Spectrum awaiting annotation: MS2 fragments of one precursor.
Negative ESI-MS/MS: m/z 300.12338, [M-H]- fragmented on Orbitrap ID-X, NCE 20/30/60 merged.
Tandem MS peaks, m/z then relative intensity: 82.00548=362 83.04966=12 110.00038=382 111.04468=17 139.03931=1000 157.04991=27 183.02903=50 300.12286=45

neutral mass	301.1314
precursor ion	C17H18NO4-
fragments	139.03931 C7H7O3-; 110.00038 C5H2O3-; 82.00548 C4H2O2-
formula	C17H19NO4
rdbe	9
groups	amide, benzene ring
smiles	CCOc1coc(C(=O)NCCCc2ccccc2)cc1=O
